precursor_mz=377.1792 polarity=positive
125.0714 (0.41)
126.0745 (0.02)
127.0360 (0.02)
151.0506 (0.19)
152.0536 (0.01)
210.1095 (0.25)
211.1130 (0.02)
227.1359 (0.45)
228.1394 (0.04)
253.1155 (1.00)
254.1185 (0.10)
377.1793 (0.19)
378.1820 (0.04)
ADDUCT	[M+H]+
NEUTRAL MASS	376.1711
CANDIDATE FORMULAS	C12H29ClN4O7 (-1.5 ppm), C19H22F2N4O2 (+2.2 ppm), C15H27F3O7 (+2.8 ppm), C16H28F4O3S (+6.4 ppm), C18H24N4O5 (-7.3 ppm); 90 CHNOPSFCl formulas within 10 ppm
FORMULA	C19H22F2N4O2
SMILES	Cn1cccc(NC(=O)NC2CCCN(Cc3c(F)cccc3F)C2)c1=O
INSTRUMENT	Bruker timsTOF Pro 2
COLLISION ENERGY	20 eV
CCS	191.9
